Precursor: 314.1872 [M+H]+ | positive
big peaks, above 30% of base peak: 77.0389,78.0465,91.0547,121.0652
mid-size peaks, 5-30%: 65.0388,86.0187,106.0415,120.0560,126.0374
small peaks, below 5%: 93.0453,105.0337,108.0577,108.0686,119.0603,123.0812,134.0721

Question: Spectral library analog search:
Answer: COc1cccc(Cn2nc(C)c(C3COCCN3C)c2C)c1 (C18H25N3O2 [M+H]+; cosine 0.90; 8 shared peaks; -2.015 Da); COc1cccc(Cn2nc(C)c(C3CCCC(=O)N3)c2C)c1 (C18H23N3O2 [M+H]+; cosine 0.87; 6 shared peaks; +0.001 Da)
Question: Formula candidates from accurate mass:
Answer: C13H26F3N3S (-0.1 ppm), C11H23N9S (+0.7 ppm), C18H23N3O2 (+2.9 ppm), C13H29FNO4P (-6.1 ppm); 26 CHNOPSFCl formulas within 10 ppm
Question: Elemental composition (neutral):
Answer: C18H23N3O2
Question: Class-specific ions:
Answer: 91.0547 = benzyl/tropylium, 77.0389 = phenyl
Question: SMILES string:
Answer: c1ccnc(N2CCCC2)c1NCc1cc(OC)ccc1OC
Question: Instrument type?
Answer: Bruker timsTOF Pro 2
Question: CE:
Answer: 60 eV
Question: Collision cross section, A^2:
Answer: 176.8
